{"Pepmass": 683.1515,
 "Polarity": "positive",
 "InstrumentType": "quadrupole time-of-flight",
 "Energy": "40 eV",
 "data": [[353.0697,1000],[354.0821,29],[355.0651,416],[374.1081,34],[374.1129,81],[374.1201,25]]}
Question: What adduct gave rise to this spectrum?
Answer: [2M+Na]+
Question: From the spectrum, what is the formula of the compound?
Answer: C14H19ClN2O3S
Question: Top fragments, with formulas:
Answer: 353.0697 C14H19ClN2NaO3S+
